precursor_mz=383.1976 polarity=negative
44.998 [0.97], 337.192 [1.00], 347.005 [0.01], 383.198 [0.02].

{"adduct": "[M+HCOO]-", "candidate_formulas": "C21H26N2O2 (-0.1 ppm), C12H28FN6O2P (-0.4 ppm), C13H28ClFN6O (-0.9 ppm); 14 CHNOPSFCl formulas within 5 ppm", "formula": "C21H26N2O2", "smiles": "C(=O)(CCCC(=O)NC(C)c1ccccc1)NC(C)c1ccccc1", "instrument": "Orbitrap ID-X", "collision_energy": "NCE 15%"}
